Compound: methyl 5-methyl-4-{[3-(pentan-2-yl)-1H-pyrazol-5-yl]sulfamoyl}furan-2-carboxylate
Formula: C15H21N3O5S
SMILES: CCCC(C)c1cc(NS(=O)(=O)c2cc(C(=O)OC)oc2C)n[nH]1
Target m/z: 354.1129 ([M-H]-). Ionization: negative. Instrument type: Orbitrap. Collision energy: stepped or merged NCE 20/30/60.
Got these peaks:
m_z: [354.112, 203.001, 152.119, 139.039, 79.018]
i: [73, 100, 6, 47, 71]
ion: ["C15H20N3O5S-", "C7H7O5S-", "C8H14N3-", null, "C5H3O-"]
